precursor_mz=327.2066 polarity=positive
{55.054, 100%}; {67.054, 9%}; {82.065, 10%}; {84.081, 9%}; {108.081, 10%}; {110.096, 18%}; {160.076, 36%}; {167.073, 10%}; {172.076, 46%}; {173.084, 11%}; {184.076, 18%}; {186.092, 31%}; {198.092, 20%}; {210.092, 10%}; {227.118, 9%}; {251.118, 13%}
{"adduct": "[M+H]+", "formula": "C20H26N2O2", "class": "Alkaloids and derivatives / Cinchona alkaloids", "np_class": "Alkaloids / Tryptophan alkaloids", "smiles": "CCC1CN2CCC1CC2C(O)c1ccnc2ccc(OC)cc12", "instrument": "Orbitrap ID-X", "collision_energy": "60% (normalized)"}
